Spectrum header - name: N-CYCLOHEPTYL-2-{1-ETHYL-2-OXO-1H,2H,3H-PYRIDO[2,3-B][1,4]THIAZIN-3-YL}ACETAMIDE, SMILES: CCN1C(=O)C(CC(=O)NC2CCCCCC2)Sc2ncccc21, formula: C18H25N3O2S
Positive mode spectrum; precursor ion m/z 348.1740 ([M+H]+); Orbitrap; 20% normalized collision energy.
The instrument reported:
peak_list = [(119.0854, 7.2), (155.0636, 13.4, "C7H11N2S+"), (193.0430, 3.4, "C9H9N2OS+"), (194.1175, 3.0, "C11H16NO2+"), (235.0537, 100.0, "C11H11N2O2S+"), (348.1710, 39.8)]
